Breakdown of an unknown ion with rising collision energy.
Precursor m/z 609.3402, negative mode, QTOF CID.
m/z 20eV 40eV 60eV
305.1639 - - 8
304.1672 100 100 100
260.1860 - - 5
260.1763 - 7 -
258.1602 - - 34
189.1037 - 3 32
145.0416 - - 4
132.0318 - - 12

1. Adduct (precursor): [2M-H]-
2. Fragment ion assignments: 304.1672 C16H22N3O3-, 258.1602 C15H20N3O-, 189.1037 C11H13N2O-
3. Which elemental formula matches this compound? C16H23N3O3
4. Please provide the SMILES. CC(C)CC(NC(=O)c1cccnc1N1CCCC1)C(=O)O
